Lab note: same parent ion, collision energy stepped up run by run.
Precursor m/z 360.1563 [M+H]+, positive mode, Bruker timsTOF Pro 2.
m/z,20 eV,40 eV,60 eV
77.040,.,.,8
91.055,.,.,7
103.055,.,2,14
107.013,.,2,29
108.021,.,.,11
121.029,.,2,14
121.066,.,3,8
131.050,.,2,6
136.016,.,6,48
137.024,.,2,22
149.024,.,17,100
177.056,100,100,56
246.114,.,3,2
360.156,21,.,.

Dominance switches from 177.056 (C10H9O3+) to 149.024 (C8H5O3+) across the collision energy range.
{"fragments": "177.056 C10H9O3+, 149.024 C8H5O3+, 137.024 C7H5O3+, 121.029 C7H5O2+, 107.013 C6H3O2+, 103.055 C8H7+", "formula": "C18H21N3O5", "smiles": "n1cc(OC2COCC2NC(=O)c2cccc3c2OCCCO3)cn1C"}
